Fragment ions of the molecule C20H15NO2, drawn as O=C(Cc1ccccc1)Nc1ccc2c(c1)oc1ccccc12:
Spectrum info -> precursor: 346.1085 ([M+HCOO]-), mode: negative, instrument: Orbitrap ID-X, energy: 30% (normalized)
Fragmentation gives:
44.998	0.13
91.055	0.44 C7H7-
111.025	0.03
117.034	0.03 C8H5O-
182.061	0.05 C12H8NO-
300.103	1.00 C20H14NO2-
